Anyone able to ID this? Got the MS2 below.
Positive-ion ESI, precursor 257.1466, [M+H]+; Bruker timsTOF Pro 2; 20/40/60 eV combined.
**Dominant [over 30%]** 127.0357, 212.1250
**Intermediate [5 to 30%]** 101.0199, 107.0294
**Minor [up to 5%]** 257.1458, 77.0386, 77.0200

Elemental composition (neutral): C13H18F2N2O
In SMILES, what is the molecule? CC(C)(C)C(NCc1cccc(F)c1F)C(N)=O
